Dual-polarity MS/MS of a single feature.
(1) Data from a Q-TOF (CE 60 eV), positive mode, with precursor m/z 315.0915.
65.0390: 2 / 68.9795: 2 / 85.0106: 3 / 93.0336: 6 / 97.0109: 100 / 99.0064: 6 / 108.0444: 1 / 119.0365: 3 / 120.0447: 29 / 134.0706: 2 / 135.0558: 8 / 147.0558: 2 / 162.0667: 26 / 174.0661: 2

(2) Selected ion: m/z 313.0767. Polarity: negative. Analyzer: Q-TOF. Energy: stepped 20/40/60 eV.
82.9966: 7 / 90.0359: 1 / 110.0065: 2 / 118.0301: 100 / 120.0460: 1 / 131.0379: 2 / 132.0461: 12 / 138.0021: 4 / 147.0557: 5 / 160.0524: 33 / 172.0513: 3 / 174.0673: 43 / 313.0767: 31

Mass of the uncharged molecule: 314.0842 from 315.0915 as [M+H]+, 314.0840 from 313.0767 as [M-H]-.
From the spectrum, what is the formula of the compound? C15H14N4O2S
Assigned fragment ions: from the [M-H]- precursor, 174.0673 C9H8N3O-; 160.0524 C8H6N3O-; 132.0461 C8H6NO-; 118.0301 C7H4NO-; 82.9966 C4H3S-
2D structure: O=C(COc1cccc(-c2nnc[nH]2)c1)NCc1cccs1
Identify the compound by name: N-[(thiophen-2-yl)methyl]-2-[3-(4H-1,2,4-triazol-3-yl)phenoxy]acetamide
